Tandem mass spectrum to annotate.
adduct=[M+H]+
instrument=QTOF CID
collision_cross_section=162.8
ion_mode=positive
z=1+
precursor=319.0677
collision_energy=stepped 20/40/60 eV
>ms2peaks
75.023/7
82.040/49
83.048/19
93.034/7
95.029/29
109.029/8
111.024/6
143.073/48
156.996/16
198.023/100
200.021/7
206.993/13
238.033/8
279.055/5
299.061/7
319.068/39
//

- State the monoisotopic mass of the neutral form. 318.0598
- What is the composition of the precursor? C11H13F2N4O3S+
- m/z 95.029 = C6H4F+
- Precursor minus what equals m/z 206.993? C4H8N4
- What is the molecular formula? C11H12F2N4O3S
- Detected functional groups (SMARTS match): sulfonamide; benzene ring
- Give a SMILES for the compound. CN(Cc1nnc[nH]1)S(=O)(=O)c1ccccc1OC(F)F
